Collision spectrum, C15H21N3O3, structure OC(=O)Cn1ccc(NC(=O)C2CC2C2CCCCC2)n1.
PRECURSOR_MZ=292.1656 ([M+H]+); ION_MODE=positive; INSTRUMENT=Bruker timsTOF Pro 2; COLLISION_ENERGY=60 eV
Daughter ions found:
mz,intensity
79.030,6
79.056,7
81.046,11
91.055,14
96.057,100
105.071,7
152.047,8
178.062,50
